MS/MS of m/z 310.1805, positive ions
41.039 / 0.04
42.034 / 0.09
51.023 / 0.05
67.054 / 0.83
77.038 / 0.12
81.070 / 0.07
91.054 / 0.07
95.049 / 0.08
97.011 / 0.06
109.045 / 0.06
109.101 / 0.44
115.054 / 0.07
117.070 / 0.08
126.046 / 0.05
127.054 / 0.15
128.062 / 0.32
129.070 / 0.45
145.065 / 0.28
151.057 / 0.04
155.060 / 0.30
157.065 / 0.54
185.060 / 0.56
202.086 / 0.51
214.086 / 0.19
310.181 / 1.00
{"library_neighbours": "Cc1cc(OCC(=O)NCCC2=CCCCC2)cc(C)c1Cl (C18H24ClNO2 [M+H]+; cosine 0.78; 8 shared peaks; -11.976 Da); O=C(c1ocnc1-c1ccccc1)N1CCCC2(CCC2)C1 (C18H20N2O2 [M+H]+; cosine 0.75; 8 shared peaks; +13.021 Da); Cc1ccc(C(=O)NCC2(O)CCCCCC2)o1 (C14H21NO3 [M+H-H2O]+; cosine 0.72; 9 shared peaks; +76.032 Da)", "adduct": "[M+H]+", "formula": "C20H23NO2", "fragments": "202.086 C12H12NO2+, 185.060 C12H9O2+, 157.065 C11H9O+, 145.065 C10H9O+, 129.070 C10H9+, 128.062 C10H8+, 109.101 C8H13+, 67.054 C5H7+", "groups": "amide, benzene ring", "smiles": "O=C(COc1ccc2ccccc2c1)NCCC1=CCCCC1", "instrument": "Orbitrap ID-X, MSn scans merged into one pseudo-MS2", "collision_energy": "NCE 20/30/40/60 merged"}
